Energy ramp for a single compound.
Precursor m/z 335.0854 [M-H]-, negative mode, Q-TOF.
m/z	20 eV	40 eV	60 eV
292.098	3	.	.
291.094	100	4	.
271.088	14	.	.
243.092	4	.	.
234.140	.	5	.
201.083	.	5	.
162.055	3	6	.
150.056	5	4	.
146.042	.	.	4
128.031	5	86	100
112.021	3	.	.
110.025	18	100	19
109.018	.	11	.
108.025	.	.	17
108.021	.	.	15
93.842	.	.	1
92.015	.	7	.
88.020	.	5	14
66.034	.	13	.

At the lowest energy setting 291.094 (C15H13F2N2O2-) is the base peak; at the highest, 128.031 (C6H4F2N-) is.
Fragments: 291.094 C15H13F2N2O2-; 271.088 C15H12FN2O2-; 128.031 C6H4F2N-; 110.025 C5H4NO2-; 108.025 C6H3FN-; 108.021 C6H4O2-; 66.034 C4H4N-
Formula: C16H14F2N2O4
Smiles: O=C(O)c1ccc(C(=O)NC2CCN(c3c(F)cccc3F)C2)o1
